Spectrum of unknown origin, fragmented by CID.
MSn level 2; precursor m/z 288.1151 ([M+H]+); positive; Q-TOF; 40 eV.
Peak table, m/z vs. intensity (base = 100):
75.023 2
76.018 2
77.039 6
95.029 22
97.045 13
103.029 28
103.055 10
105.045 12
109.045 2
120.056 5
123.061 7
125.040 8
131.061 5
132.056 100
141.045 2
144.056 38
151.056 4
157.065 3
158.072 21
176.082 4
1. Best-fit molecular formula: C15H14FN3O2
2. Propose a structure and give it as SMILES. N#Cc1ccc(NCC(O)COc2ccc(F)cc2)nc1
